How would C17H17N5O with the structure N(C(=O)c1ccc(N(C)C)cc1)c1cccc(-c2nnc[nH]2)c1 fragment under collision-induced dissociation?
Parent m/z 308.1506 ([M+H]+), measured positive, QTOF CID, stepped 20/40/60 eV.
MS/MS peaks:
77.0393 (5, C6H5+), 79.0550 (3, C6H7+), 91.0549 (4, C7H7+), 104.0500 (3, C7H6N+), 105.0576 (6, C7H7N+), 120.0815 (9, C8H10N+), 122.0971 (4, C8H12N+), 148.0762 (100, C9H10NO+), 308.1514 (26, C17H18N5O+)
Collision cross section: 179.2
